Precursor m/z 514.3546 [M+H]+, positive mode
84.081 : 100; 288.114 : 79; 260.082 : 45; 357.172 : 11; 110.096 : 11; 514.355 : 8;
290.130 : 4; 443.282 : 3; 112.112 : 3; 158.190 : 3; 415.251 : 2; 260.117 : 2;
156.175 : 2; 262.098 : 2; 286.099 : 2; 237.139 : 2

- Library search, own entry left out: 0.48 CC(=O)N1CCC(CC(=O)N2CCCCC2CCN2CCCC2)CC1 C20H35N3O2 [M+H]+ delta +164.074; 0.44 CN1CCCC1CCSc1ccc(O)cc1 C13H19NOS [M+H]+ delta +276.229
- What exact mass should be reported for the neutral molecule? 513.3468
- Formulas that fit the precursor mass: C22H52N5O4PS (-0.9 ppm), C32H43N5O (+1.1 ppm), C31H48ClN3O (-2.5 ppm), C20H47N7O8 (-2.5 ppm), C29H49F2NO2S (+4.1 ppm); 37 CHNOPSFCl formulas within 5 ppm
- what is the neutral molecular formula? C32H43N5O
- Key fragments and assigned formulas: 288.114 C18H14N3O+, 260.082 C16H10N3O+, 84.081 C5H10N+
- Structure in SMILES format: CC(C)CCN(CCC(C)C)C(=O)c1ccc2nc(-c3ccc(C#N)cc3)c(CCCN3CCCC3)n2c1
- MS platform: Orbitrap ID-X
- Which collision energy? NCE 45
